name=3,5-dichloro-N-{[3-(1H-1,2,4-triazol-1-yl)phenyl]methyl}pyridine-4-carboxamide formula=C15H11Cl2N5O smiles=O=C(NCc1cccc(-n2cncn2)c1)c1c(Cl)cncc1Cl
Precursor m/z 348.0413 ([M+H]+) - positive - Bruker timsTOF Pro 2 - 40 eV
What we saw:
big peaks: 158.0718 | mid-size peaks: 104.0503; 131.0609; 173.9513 | small peaks: 77.0396; 89.0392; 103.0551; 147.9726
